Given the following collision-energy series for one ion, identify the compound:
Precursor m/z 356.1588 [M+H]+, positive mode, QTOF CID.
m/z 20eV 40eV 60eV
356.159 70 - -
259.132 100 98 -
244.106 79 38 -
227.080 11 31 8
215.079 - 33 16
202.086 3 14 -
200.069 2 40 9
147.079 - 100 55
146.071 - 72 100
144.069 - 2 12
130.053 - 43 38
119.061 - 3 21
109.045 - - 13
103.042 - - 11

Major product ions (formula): 244.106 C11H13F3N3+; 200.069 C10H9F3N+; 146.071 C8H8N3+; 130.053 C8H6N2+; 119.061 C7H7N2+; 103.042 C7H5N+. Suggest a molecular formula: C17H20F3N3O2. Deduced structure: FC(F)(F)CCc1ccc(NCc2noc(C3CCOCC3)n2)cc1.
